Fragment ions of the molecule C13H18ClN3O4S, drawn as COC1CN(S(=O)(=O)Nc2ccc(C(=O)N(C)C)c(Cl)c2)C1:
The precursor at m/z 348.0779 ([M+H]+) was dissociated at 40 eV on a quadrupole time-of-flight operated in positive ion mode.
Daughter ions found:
72.045	83
88.077	66
106.066	72
118.029	32
118.054	49
120.045	62
126.011	47
128.027	41
133.077	330
146.048	89
147.054	67
151.990	104
154.006	226
161.071	890
162.079	488
169.054	178
182.025	103
197.048	999
215.953	99
261.010	417
